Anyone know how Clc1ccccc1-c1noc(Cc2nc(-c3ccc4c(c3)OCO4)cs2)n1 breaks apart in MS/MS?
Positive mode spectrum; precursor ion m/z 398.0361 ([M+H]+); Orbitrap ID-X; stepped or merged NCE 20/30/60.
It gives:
153.0214=5[C7H6ClN2+] 160.0220=4[C9H6NS+] 177.0012=9 178.0090=78 188.0173=8[C10H6NOS+] 218.0273=100[C11H8NO2S+] 246.0221=12 320.0620=2 398.0367=21[C19H13ClN3O3S+]
